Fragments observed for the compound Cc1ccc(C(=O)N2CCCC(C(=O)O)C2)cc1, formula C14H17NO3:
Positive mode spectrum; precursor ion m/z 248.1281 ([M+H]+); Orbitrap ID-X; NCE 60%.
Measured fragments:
strong (>30%): 91.0539 109.0645 119.0488
medium (5-30%): 65.0383
